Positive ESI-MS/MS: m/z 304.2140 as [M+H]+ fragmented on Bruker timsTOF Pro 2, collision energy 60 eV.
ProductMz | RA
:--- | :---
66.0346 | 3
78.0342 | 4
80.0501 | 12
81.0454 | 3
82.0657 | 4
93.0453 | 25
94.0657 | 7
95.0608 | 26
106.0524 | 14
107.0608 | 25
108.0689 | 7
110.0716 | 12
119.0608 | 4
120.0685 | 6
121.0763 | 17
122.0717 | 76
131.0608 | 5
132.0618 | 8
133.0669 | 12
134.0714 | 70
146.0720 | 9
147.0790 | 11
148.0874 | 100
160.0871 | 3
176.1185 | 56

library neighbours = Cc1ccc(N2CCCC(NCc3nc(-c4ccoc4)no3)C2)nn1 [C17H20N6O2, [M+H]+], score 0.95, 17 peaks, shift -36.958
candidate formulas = C16H25N5O (+2.7 ppm), C14H30N3O2P (-2.8 ppm), C15H29NO5 (+7.1 ppm), C13H29N5OS (-8.4 ppm); 8 CHNOPSFCl formulas within 10 ppm
formula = C16H25N5O
smiles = n1nc(N2CCCC(NCC(=O)NCC3CC3)C2)ccc1C
